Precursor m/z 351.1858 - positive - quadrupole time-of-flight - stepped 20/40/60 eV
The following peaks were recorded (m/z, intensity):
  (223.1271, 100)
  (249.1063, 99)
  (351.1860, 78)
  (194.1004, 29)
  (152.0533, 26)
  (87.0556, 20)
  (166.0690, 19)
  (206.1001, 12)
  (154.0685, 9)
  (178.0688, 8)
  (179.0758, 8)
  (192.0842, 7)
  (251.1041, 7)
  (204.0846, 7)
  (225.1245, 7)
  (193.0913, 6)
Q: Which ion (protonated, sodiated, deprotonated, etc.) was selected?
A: [M+H]+
Q: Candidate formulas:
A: C17H26N4O2S (+2.5 ppm), C11H26ClF3N6O (-6.7 ppm), C21H28ClFO (-7.8 ppm), C17H23FN4O3 (+8.9 ppm), C22H26N2S (-9.0 ppm); 43 CHNOPSFCl formulas within 10 ppm
Q: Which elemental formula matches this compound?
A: C17H26N4O2S
Q: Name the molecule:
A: N-(2-{[3-(4,5,6,7-tetrahydro-1,3-benzothiazol-2-yl)piperidine-1-carbonyl]amino}ethyl)acetamide
Q: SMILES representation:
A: CC(=O)NCCNC(=O)N1CCCC(c2nc3c(s2)CCCC3)C1
